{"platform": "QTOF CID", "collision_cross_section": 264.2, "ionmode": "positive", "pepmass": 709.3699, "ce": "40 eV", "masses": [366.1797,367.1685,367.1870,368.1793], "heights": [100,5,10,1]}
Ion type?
[2M+Na]+
Calculate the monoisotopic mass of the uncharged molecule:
343.1896
Proposed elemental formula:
C19H25N3O3
What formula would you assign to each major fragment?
366.1797 C19H25N3NaO3+
How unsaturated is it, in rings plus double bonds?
9
